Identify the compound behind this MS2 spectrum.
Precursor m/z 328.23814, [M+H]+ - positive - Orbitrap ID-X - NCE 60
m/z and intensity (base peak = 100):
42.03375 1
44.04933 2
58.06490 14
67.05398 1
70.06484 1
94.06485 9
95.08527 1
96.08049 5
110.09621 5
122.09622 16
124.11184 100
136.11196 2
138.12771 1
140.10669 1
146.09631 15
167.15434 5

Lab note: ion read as [M+H]+, so M = 328.23814 - 1.0073 = 327.2309 Da.
Filtering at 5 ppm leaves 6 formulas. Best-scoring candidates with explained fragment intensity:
C20H29N3O -0.6 ppm, 100%
C17H30FN3O2 -4.1 ppm, 92%
C13H26FN9 +4.1 ppm, 99%
With C20H29N3O, the peak at m/z 140.10669 becomes C8H14NO+; with C13H26FN9 it stays unassigned.
Best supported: C20H29N3O, mass error -0.6 ppm, RDBE 8.
Product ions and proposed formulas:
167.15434 C10H19N2+, loss of C10H11NO
146.09631 C10H12N+, loss of C10H18N2O
124.11184 C8H14N+, loss of C12H16N2O
122.09622 C8H12N+, loss of C12H18N2O
110.09621 C7H12N+, loss of C13H18N2O
94.06485 C6H8N+, loss of C14H22N2O
58.06490 C3H8N+, loss of C17H22N2O
Pieces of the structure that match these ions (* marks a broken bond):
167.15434 *CN1CCC2(CCCN(C)C2)C1
94.06485 *C1(*)CCCN(C)C1
Annotation: CN1CCCC2(CCN(CC(=O)Nc3ccc4c(c3)CCC4)C2)C1, C20H29N3O
